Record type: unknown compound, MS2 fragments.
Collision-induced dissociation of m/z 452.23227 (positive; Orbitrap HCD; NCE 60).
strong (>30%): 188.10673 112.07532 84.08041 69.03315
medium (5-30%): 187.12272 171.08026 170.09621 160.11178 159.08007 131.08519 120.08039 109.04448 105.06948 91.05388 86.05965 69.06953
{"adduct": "[M+H]+", "fragments": "188.10673 C12H14NO+, 170.09621 C12H12N+, 160.11178 C11H14N+, 120.08039 C8H10N+, 112.07532 C6H10NO+, 105.06948 C8H9+, 84.08041 C5H10N+, 69.03315 C4H5O+", "formula": "C26H30FN3O3", "groups": "amide, lactam, benzene ring, piperidine, aryl fluoride", "smiles": "C1CCC(C(=O)NC(CN2CCCC2=O)c2ccccc2)CN1C(=O)Cc1ccc(F)cc1"}
